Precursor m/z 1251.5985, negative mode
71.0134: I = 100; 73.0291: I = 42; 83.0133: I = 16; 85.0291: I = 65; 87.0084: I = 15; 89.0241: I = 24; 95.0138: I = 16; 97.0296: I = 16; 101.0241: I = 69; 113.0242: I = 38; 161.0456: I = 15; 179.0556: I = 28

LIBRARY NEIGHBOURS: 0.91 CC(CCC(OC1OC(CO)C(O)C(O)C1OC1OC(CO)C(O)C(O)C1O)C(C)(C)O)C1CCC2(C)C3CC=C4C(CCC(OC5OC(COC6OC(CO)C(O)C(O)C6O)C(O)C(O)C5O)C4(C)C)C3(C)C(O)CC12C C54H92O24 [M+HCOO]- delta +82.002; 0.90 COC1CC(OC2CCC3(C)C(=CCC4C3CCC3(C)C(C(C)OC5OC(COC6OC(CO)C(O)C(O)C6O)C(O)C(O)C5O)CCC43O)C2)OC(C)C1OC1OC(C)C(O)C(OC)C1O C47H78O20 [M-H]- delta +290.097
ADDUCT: [M+HCOO]-
FORMULA: C58H94O26
PRECURSOR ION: C59H95O28-
FRAGMENTS: 113.0242 C5H5O3-, 101.0241 C4H5O3-, 85.0291 C4H5O2-, 73.0291 C3H5O2-, 71.0134 C3H3O2-
DIAGNOSTIC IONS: 113.0242 = hexuronic-acid or hexose ring fragment
RDBE: 12
CLASS: Steroidal glycosides
NP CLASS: Terpenoids; Steroids; Pregnane steroids
SMILES: C12(C)CCC3C(CC=C4CC(OC5CC(OC)C(OC6OC(C)C(OC(=O)C(C)=CC)C(OC)C6O)C(C)O5)CCC43C)C1(O)CCC2C(C)OC1OC(COC2OC(COC3OC(CO)C(O)C(O)C3O)C(O)C(O)C2O)C(O)C(O)C1O
NAME: Hoodigoside L
MAIN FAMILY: Apocynaceae
INSTRUMENT: Orbitrap ID-X
COLLISION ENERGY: NCE 15/20/60 merged
